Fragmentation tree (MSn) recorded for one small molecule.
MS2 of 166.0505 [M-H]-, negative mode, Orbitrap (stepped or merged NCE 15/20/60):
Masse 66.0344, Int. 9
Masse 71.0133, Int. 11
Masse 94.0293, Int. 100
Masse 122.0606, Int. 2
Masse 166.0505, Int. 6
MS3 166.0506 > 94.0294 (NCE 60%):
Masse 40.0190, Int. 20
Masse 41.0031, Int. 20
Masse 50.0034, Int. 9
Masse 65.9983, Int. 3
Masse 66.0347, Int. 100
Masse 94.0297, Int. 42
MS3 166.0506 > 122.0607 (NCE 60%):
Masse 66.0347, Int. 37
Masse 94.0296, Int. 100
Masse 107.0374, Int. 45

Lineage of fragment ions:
C8H8NO3- -(C3H4O2)-> C5H4NO-
C8H8NO3- -(CO2)-> C7H8NO-
Question: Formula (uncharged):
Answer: C8H9NO3
Question: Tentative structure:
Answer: CC(Oc1cccnc1)C(=O)O
Question: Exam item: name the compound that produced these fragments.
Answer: 2-(pyridin-3-yloxy)propanoic acid
